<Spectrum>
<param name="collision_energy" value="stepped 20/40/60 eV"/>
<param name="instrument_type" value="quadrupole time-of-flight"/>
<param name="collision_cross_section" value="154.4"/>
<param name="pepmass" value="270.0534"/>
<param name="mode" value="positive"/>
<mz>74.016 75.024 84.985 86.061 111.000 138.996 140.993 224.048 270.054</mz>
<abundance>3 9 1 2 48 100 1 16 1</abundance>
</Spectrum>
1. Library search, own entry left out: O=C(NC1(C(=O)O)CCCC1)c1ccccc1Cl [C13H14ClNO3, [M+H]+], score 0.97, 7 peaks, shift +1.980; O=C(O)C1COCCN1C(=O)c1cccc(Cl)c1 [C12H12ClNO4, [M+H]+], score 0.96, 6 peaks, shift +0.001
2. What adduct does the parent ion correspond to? [M+H]+
3. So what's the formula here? C12H12ClNO4
4. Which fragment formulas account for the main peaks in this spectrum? 224.048 C11H11ClNO2+, 138.996 C7H4ClO+, 111.000 C6H4Cl+, 75.024 C6H3+, 74.016 C6H2+
5. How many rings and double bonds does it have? 7
6. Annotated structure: O=C(NC1CCOC1C(=O)O)c1ccccc1Cl
